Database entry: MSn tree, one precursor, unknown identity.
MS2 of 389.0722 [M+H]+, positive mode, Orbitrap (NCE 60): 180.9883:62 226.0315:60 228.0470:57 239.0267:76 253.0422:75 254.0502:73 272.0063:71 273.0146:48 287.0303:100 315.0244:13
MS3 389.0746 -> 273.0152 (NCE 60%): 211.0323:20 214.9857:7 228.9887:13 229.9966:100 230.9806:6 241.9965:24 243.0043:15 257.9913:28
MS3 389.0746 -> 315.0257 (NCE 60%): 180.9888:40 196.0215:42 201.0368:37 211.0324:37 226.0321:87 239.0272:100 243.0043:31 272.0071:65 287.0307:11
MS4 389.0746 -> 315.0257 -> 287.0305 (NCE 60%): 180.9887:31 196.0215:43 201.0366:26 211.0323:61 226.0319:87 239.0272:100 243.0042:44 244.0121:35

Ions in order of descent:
C17H17N4O3S2+ -(C4H8N2O2)-> C13H9N2OS2+
C17H17N4O3S2+ -(C2H6N2O)-> C15H11N2O2S2+ -(CO)-> C14H11N2OS2+
Question: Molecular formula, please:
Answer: C17H16N4O3S2
Question: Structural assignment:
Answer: CNC(=O)NC(=O)CSc1ncnc2scc(-c3cccc(OC)c3)c12
